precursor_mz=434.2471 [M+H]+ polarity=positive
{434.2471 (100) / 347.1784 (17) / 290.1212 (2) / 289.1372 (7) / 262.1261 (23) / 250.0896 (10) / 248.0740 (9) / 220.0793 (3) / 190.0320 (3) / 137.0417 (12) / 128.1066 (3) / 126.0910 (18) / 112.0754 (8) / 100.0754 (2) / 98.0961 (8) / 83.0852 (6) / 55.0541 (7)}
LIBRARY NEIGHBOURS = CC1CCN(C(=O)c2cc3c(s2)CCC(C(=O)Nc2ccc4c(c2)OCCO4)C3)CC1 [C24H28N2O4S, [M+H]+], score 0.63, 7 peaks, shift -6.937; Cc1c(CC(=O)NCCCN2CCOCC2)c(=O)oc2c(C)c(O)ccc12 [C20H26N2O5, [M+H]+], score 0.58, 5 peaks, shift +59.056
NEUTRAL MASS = 433.2399
FORMULA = C23H35N3O3S
PRECURSOR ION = C23H36N3O3S+
FRAGMENTS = 347.1784 C19H27N2O2S+; 262.1261 C15H20NOS+; 250.0896 C13H16NO2S+; 248.0740 C13H14NO2S+; 137.0417 C8H9S+; 126.0910 C7H12NO+; 112.0754 C6H10NO+; 98.0961 C6H12N+
SMILES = O=C(NCCCN1CCOCC1)C1CCc2sc(C(=O)N3CCCCCC3)cc2C1
NAME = 2-(AZEPANE-1-CARBONYL)-N-[3-(MORPHOLIN-4-YL)PROPYL]-4,5,6,7-TETRAHYDRO-1-BENZOTHIOPHENE-5-CARBOXAMIDE
INSTRUMENT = Orbitrap ID-X
COLLISION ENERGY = NCE 15/20/45/60 merged
